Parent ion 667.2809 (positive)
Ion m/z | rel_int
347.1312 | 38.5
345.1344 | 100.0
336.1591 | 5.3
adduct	[2M+Na]+
neutral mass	322.1448
formula	C17H23ClN2O2
instrument	Bruker timsTOF Pro 2
collision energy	20 eV
ccs	256.9
